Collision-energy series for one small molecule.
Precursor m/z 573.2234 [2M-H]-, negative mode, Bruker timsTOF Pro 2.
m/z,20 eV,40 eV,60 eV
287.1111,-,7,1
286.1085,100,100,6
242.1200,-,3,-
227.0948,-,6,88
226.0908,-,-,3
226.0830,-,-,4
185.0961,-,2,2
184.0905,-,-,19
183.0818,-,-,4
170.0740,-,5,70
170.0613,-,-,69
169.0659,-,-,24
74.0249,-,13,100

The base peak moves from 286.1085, C16H16NO4-, at the lowest energy to 74.0249, C2H4NO2-, at the highest.
- List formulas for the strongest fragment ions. 286.1085 C16H16NO4-; 184.0905 C13H12O-; 170.0740 C12H10O-; 169.0659 C12H9O-; 74.0249 C2H4NO2-
- What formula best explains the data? C16H17NO4
- Candidate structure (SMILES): COc1ccc2cc(C(C)C(=O)NCC(=O)O)ccc2c1
- What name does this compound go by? 2-[(2S)-2-(6-methoxynaphthalen-2-yl)propanamido]acetic acid
